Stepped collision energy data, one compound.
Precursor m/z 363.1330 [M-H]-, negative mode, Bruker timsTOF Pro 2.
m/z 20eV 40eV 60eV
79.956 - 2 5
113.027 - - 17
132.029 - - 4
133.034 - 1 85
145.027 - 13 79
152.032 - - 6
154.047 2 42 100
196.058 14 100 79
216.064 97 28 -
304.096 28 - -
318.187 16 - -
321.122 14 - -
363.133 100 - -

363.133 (C19H18F3N2O2-) rules the low-energy spectrum, and 154.047 (C8H6F2N-) rules the high-energy one.
Q: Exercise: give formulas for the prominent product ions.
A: 321.122 C17H16F3N2O-, 304.096 C17H13F3NO-, 216.064 C10H9F3NO-, 196.058 C10H8F2NO-, 154.047 C8H6F2N-, 145.027 C7H4F3-, 133.034 C8H4FN-, 113.027 C8H3N-
Q: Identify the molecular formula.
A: C19H19F3N2O2
Q: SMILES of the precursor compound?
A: CC(=O)NC(CC(=O)NCc1ccc(C(F)(F)F)cc1)c1ccccc1
